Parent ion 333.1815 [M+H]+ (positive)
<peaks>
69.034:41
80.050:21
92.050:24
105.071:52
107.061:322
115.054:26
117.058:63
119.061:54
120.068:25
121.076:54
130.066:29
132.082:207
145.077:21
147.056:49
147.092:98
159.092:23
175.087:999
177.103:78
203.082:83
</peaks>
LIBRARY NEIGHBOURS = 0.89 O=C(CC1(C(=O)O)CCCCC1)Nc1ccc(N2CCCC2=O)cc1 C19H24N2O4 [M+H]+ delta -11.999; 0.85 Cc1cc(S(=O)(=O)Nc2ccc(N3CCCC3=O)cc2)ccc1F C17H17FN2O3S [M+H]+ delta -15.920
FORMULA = C18H24N2O4
FRAGMENTS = 203.082 C11H11N2O2+; 175.087 C10H11N2O+; 147.092 C9H11N2+; 132.082 C9H10N+; 107.061 C6H7N2+
SMILES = CCC(CC)(CC(=O)Nc1ccc(N2CCCC2=O)cc1)C(=O)O
INSTRUMENT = Bruker timsTOF Pro 2
COLLISION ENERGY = 60 eV
CCS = 185.7
